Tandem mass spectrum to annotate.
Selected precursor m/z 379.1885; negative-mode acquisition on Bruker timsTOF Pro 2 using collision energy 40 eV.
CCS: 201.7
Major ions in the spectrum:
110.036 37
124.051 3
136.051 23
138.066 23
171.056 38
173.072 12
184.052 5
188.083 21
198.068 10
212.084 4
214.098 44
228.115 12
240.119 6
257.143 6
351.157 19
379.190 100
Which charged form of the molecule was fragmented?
[M-H]-
Neutral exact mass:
380.1961
Fragment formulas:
214.098 C12H12N3O-, 171.056 C10H7N2O-, 138.066 C6H8N3O-, 136.051 C6H6N3O-, 110.036 C4H4N3O-
Neutral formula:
C20H24N6O2
Output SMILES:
CCOc1ccnc(N2CCN(C(C)c3nc4ccccc4c(=O)[nH]3)CC2)n1
